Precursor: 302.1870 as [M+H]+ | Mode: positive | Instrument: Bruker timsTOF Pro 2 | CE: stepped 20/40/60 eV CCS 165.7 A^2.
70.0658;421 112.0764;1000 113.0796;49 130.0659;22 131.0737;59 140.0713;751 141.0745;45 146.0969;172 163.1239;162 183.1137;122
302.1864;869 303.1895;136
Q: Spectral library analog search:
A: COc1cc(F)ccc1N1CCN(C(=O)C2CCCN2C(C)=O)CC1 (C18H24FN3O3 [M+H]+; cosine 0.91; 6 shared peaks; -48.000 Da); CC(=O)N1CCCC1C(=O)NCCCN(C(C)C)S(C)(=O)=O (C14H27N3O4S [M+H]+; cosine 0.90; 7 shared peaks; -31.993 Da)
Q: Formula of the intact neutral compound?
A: C17H23N3O2
Q: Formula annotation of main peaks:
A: 183.1137 C9H15N2O2+; 163.1239 C10H15N2+; 146.0969 C10H12N+; 140.0713 C7H10NO2+; 131.0737 C9H9N+; 112.0764 C6H10NO+; 70.0658 C4H8N+
Q: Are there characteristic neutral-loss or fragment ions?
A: 70.0658 = pyrrolinium (proline/pyrrolidine immonium)
Q: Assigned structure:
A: CC(=O)N1CCCC1C(=O)N1CCN(C)c2ccccc2C1
Q: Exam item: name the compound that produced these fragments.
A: 1-[2-(1-methyl-2,3,4,5-tetrahydro-1H-1,4-benzodiazepine-4-carbonyl)pyrrolidin-1-yl]ethan-1-one
